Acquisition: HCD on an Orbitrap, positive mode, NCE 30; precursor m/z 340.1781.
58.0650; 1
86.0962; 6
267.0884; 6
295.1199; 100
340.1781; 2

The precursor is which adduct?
[M+H]+
Neutral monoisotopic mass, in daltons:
339.1695
Formula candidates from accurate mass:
C13H24F3N5S (+1.1 ppm), C9H23FN9O2P (+3.5 ppm), C18H21N5O2 (+3.8 ppm), C14H26FNO7 (+4.4 ppm), C14H27ClFN3O3 (-4.9 ppm); 16 CHNOPSFCl formulas within 5 ppm
Give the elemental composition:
C18H21N5O2
Main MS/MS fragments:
295.1199 C16H15N4O2+, 267.0884 C14H11N4O2+, 86.0962 C5H12N+
Loss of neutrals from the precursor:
C2H7N (dimethylamine or ethylamine) to 295.1199
Name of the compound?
RET-IN-3
Structure, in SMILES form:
CN(C)CCCNc1ccn2ncc(-c3ccc4c(c3)OCO4)c2n1
